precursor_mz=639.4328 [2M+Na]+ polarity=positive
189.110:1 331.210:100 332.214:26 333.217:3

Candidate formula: C16H28N4O2
Fragmentation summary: 331.210 C16H28N4NaO2+
Which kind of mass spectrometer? Bruker timsTOF Pro 2
Collision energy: 20/40/60 eV combined
CCS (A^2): 272.2
